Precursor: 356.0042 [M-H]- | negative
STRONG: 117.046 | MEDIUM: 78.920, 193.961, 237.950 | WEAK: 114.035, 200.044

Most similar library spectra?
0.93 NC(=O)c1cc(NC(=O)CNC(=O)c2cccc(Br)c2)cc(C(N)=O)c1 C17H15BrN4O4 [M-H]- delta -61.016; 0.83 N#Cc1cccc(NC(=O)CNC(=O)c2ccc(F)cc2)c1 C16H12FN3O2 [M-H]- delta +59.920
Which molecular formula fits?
C16H12BrN3O2
Parent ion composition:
C16H11BrN3O2-
Which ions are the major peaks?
193.961 C8H5BrN-, 117.046 C7H5N2-, 78.920 Br-
Write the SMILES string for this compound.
N#Cc1cccc(NC(=O)CNC(=O)c2cccc(Br)c2)c1
Instrument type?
Bruker timsTOF Pro 2
Which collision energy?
40 eV
Collision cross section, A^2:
178.3
